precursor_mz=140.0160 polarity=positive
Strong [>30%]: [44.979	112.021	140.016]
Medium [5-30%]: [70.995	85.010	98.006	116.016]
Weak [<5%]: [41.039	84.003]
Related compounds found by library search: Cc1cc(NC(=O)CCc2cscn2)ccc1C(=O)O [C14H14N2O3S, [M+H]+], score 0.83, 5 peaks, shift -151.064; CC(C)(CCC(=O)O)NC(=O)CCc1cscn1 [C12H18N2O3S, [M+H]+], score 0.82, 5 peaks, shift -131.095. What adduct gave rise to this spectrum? [M+H-H2O]+. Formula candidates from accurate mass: C6H7NO2S (-2.9 ppm), C3H5F2NO4 (+4.0 ppm), C4HF2N5 (-4.5 ppm). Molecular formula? C6H7NO2S. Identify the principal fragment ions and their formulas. 112.021 C5H6NS+, 98.006 C4H4NS+. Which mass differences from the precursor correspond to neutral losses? CO (carbon monoxide) to 112.021. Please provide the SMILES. O=C(O)CCc1cscn1. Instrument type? Orbitrap ID-X, MSn scans merged into one pseudo-MS2. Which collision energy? NCE 20/30/40/60 merged.
